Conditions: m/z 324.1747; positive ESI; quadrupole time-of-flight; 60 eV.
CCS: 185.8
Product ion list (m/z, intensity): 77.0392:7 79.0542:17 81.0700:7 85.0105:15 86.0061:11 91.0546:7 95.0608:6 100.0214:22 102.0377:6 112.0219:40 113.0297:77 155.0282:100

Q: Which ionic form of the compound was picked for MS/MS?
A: [M+H]+
Q: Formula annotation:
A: C16H25N3O2S
Q: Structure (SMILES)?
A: CCOC1CC(NC(=O)NCc2scnc2C)C12CCCC2
Q: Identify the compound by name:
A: 3-{3-ethoxyspiro[3.4]octan-1-yl}-1-[(4-methyl-1,3-thiazol-5-yl)methyl]urea
